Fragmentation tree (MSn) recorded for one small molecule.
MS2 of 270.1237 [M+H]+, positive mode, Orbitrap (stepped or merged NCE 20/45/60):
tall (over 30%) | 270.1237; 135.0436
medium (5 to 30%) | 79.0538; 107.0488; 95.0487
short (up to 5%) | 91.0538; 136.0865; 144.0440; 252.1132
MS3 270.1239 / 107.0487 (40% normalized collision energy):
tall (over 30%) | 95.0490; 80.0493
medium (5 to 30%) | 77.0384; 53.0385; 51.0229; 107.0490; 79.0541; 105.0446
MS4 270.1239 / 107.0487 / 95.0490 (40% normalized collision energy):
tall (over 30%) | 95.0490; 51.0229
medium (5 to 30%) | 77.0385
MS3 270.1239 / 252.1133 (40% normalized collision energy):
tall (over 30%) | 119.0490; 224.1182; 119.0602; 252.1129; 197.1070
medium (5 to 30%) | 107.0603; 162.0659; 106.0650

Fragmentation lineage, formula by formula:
C15H16N3O2+, minus C8H9N3O gives C7H7O+, minus C gives C6H7O+
C15H16N3O2+, minus H2O gives C15H14N3O+
FORMULA: C15H15N3O2
SMILES: C(=O)(O)c1cccc(CNc2ncnc3c2CCC3)c1
